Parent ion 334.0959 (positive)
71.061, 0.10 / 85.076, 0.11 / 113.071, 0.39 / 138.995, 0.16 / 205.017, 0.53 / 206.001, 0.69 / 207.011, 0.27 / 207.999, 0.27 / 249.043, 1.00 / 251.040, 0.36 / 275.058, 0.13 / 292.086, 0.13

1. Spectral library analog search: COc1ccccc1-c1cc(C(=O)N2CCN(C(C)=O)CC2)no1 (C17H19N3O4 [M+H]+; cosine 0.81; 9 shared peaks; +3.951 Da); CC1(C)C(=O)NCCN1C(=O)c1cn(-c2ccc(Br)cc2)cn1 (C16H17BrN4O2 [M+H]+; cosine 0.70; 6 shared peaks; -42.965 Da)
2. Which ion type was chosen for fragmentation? [M+H]+
3. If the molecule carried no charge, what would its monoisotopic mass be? 333.0880
4. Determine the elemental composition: C16H16ClN3O3
5. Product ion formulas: 275.058 C14H12ClN2O2+; 249.043 C12H10ClN2O2+; 206.001 C10H5ClNO2+; 205.017 C10H6ClN2O+; 113.071 C5H9N2O+
6. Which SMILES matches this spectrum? CC(=O)N1CCN(C(=O)c2cc(-c3cccc(Cl)c3)on2)CC1
7. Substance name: 1-{4-[5-(3-chlorophenyl)-1,2-oxazole-3-carbonyl]piperazin-1-yl}ethan-1-one
8. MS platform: Bruker timsTOF Pro 2
9. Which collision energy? 40 eV
10. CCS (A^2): 182.3
